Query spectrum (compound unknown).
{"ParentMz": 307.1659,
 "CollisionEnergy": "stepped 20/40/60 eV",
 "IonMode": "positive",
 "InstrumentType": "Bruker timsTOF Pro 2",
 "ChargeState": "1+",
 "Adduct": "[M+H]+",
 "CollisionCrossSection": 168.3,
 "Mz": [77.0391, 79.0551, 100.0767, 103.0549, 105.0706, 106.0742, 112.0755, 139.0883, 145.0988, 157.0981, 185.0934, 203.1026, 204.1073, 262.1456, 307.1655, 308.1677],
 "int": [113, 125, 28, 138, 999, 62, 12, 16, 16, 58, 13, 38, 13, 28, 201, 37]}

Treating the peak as [M+H]+ leaves a neutral of 307.1659 - 1.0073 = 306.1586 Da.
Within 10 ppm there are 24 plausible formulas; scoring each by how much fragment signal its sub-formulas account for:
C9H22N8O2S -0.1 ppm, 84%
C16H22N2O4 +2.2 ppm, 92%
C10H23N6O3P +5.5 ppm, 85%
C14H19FN6O -5.9 ppm, 84%
C9H19FN8O3 +7.2 ppm, 86%
The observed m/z 262.1456 matches C15H20NO3+, which is contained in C16H22N2O4 and absent from C9H19FN8O3.
Taking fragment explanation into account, C16H22N2O4 ranks highest (+2.2 ppm; RDBE 7).
My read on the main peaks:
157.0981 C7H13N2O2+, loss of C9H10O2
105.0706 C8H9+, loss of C8H14N2O4
103.0549 C8H7+, loss of C8H16N2O4
79.0551 C6H7+, loss of C10H16N2O4
77.0391 C6H5+, loss of C10H18N2O4; phenyl
Verdict: NC(=O)C1(O)CCCN(C(=O)COCCc2ccccc2)C1 (formula C16H22N2O4).
